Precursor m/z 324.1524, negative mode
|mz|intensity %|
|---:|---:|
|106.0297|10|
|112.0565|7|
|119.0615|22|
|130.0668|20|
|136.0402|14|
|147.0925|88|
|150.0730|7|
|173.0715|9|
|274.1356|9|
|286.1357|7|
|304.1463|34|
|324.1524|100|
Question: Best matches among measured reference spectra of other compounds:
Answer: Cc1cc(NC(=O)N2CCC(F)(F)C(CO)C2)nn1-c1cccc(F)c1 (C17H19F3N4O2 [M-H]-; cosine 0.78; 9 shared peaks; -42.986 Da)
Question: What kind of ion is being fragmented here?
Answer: [M-H]-
Question: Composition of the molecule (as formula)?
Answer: C16H21F2N3O2
Question: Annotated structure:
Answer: O=C(Nc1cnc2c(c1)CCCC2)N1CCC(F)(F)C(CO)C1
Question: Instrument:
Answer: Orbitrap ID-X, MSn scans merged into one pseudo-MS2
Question: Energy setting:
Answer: merged NCE 20/30/40/45/60
